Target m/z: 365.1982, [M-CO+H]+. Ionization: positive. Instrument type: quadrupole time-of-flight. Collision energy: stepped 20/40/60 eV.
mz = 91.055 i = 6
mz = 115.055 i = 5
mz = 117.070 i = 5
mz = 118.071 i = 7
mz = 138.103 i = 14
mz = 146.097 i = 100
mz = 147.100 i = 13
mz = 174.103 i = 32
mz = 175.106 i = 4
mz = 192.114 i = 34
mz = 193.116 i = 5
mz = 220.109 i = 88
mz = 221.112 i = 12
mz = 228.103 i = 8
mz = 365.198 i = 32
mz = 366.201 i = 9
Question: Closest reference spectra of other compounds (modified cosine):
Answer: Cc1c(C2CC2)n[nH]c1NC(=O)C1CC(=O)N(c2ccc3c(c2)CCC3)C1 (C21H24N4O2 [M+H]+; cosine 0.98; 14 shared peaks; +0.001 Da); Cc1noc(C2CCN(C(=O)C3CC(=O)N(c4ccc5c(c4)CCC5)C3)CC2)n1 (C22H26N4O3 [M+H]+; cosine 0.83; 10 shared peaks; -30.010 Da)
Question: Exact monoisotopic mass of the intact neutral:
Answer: 392.1848
Question: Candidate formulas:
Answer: C22H24N4O3 (+2.5 ppm), C16H32ClF3N2OS (-4.5 ppm), C13H30ClFN4O6 (+5.2 ppm), C15H29N4O6P (+8.6 ppm); 91 CHNOPSFCl formulas within 10 ppm
Question: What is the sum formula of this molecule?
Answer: C22H24N4O3
Question: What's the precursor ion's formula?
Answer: C21H25N4O2+
Question: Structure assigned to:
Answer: N-[1-(2-methoxyphenyl)piperidin-4-yl]-3-(5-methyl-1,3,4-oxadiazol-2-yl)benzamide
Question: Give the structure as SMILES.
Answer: COc1ccccc1N1CCC(NC(=O)c2cccc(-c3nnc(C)o3)c2)CC1
